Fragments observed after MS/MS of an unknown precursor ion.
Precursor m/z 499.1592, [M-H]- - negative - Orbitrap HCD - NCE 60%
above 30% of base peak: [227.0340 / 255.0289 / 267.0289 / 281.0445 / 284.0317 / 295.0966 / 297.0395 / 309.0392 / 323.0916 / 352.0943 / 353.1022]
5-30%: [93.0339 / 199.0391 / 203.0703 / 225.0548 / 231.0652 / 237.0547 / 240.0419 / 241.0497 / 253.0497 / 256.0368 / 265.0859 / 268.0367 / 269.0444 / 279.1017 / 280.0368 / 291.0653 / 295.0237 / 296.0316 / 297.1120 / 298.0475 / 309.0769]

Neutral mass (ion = [M-H]-): 499.1592 + 1.0073 = 500.1665 Da.
The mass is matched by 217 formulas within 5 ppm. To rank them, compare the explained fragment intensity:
C25H31F3O3S2 -0.4 ppm, 100%
C27H29FO6S -0.8 ppm, 100%
C26H28O10 -3.5 ppm, 98%
Equal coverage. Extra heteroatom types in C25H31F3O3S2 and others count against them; C26H28O10 stands (-3.5 ppm, RDBE 13).
How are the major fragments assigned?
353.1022 C20H17O6-, loss of an anhydro-deoxyhexose (C6H10O4)
352.0943 C20H16O6-, loss of C6H11O4
309.0392 C17H9O6-, loss of C9H18O4
297.0395 C16H9O6-, loss of C10H18O4
295.0966 C18H15O4-, loss of C8H12O6
284.0317 C15H8O6-, loss of C11H19O4
281.0445 C16H9O5-, loss of C10H18O5
267.0289 C15H7O5-, loss of C11H20O5
255.0289 C14H7O5-, loss of C12H20O5
Cleaved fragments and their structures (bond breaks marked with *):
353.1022 *Oc1c(-c2ccc(O)cc2)oc2c(CC=C(C)C)c(O)cc(O)c2c1=O
352.0943 *Oc1c(-c2ccc(O)cc2)oc2c(CC=C(C)C)c(O)cc(O)c2c1=O
297.0395 *Cc1c(O)cc(O)c2c(=O)c(O*)c(-c3ccc(O)cc3)oc12
284.0317 *Oc1c(-c2ccc(O)cc2)oc2c(*)c(O)cc(O)c2c1=O
Biosynthetic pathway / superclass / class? Shikimates and Phenylpropanoids; Flavonoids; Flavonols
What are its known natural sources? Epimedium sagittatum, Epimedium wushanense, Epimedium pubescens, Epimedium grandiflorum, among others
Assigned: Baohuoside II / C26H28O10 / CC(C)=CCc1c(O)cc(O)c2c(=O)c(OC3OC(C)C(O)C(O)C3O)c(-c3ccc(O)cc3)oc12
